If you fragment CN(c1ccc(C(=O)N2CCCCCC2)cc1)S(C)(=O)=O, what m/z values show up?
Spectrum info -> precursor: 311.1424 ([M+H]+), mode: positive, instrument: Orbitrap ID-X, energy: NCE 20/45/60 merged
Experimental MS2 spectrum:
peak_list = [(311.142,1.000,"C15H23N2O3S+"),(231.149,0.585,"C14H19N2O+"),(232.157,0.388,"C14H20N2O+"),(132.044,0.246,"C8H6NO+"),(212.037,0.194,"C9H10NO3S+"),(133.052,0.114,"C8H7NO+"),(105.057,0.090,"C7H7N+"),(203.130,0.027,"C13H17NO+"),(55.054,0.026,"C4H7+")]
